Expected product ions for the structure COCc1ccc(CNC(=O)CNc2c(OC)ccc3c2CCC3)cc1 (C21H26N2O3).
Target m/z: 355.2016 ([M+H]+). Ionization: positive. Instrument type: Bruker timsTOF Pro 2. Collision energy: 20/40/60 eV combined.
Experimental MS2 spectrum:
176.1077:100 161.0840:37 160.0763:20 355.2017:20 135.0808:14 146.0608:12 145.0890:10 144.0812:9
